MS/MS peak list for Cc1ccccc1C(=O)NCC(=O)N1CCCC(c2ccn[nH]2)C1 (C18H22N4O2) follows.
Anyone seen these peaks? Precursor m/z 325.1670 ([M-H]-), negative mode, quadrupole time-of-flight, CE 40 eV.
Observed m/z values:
<pre>
81.046: 9
121.076: 9
128.050: 3
130.065: 7
133.077: 3
148.087: 5
150.103: 100
174.056: 16
191.083: 10
</pre>
